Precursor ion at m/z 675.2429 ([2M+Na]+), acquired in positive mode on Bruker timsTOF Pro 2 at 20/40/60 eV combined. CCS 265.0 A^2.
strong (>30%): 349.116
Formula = C18H18N2O4
Fragments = 349.116 C18H18N2NaO4+
